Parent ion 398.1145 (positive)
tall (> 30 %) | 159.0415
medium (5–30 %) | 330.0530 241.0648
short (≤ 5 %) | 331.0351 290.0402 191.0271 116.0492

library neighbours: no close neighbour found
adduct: [M+H]+
neutral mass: 397.1072
candidate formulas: C12H17F6N3O5 (0.0 ppm), C18H18F3N3O2S (+0.1 ppm), C13H16FN9O3S (-2.2 ppm), C11H25ClFN3O7S (-3.4 ppm); 82 CHNOPSFCl formulas within 5 ppm
formula: C18H18F3N3O2S
smiles: O=C(NCc1cccc(C(F)(F)F)c1)c1csc(C(=O)NC2CCCC2)n1
name: N2-CYCLOPENTYL-N4-{[3-(TRIFLUOROMETHYL)PHENYL]METHYL}-1,3-THIAZOLE-2,4-DICARBOXAMIDE
instrument: Orbitrap ID-X
collision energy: 30% (normalized)
